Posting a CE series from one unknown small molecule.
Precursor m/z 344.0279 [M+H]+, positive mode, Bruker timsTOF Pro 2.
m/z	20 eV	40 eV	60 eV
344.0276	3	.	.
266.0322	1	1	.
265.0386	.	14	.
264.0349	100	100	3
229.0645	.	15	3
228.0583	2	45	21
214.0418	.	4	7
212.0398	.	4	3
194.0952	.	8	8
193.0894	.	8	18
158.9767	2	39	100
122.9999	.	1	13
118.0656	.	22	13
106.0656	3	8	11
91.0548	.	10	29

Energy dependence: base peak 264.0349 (C14H12Cl2N+) at low CE -> 158.9767 (C7H5Cl2+) at high CE.
- Formula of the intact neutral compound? C15H15Cl2NO2S
- Suggested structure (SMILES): CS(=O)(=O)Cc1ccccc1NCc1cc(Cl)ccc1Cl
